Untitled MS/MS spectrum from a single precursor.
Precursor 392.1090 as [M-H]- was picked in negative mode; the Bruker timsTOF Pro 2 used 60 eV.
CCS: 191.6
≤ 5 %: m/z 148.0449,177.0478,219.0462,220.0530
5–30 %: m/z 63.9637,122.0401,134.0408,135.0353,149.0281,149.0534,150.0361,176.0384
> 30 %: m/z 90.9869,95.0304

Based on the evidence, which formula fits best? C18H20FN3O4S
Report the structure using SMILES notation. O=C(c1nn(-c2ccc(F)cc2)cc1O)N1CCC2(CCC2)S(=O)(=O)CC1
